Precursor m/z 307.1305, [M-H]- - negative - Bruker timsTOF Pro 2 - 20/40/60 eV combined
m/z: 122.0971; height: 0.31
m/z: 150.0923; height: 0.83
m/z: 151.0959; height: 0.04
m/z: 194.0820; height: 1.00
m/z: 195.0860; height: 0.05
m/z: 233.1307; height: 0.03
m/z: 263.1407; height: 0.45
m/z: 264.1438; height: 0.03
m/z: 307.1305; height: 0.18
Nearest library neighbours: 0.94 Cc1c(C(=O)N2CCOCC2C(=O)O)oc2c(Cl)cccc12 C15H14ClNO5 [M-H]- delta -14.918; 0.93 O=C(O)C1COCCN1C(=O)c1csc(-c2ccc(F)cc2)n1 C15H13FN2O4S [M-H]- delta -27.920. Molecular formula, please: C15H20N2O5. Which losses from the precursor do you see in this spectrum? CO2 (carbon dioxide) to 263.1407. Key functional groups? carboxylic acid, amide, pyridine, morpholine. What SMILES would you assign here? CC(C)Cc1cc(C(=O)N2CCOCC2C(=O)O)cc(O)n1.
